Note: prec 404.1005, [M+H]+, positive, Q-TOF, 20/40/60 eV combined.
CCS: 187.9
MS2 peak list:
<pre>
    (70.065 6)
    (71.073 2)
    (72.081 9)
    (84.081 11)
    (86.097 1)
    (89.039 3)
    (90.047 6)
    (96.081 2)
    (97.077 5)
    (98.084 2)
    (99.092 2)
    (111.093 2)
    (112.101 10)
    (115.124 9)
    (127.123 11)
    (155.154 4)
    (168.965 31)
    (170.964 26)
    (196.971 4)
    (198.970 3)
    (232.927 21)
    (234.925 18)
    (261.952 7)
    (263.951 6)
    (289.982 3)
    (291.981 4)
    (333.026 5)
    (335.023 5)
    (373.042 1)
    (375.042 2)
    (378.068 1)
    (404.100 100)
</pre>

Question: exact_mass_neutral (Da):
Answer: 403.0929
Question: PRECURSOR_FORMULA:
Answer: C16H27BrN3O2S+
Question: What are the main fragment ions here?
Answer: 261.952 C8H9BrNO2S+, 232.927 C7H6BrO2S+, 168.965 C7H6Br+, 127.123 C7H15N2+, 115.124 C6H15N2+, 112.101 C6H12N2+, 84.081 C5H10N+, 72.081 C4H10N+
Question: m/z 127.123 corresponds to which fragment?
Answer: C7H15N2+
Question: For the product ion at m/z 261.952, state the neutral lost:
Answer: C8H18N2
Question: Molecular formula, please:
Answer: C16H26BrN3O2S
Question: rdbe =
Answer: 5
Question: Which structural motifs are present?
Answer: tertiary amine; sulfonamide; benzene ring; piperazine; aryl bromide
Question: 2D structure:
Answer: C1CN(CC)CCN1CCCNS(=O)(=O)c1ccc(Br)c(C)c1
